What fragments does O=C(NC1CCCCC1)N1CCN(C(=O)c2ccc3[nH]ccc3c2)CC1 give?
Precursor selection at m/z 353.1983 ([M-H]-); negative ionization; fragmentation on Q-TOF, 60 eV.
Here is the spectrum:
Mass | Intensity
:-: | :-:
115.0428 | 84
116.0503 | 17
143.0371 | 4
171.0554 | 4
173.0728 | 10
185.0725 | 41
199.0870 | 2
228.1146 | 100
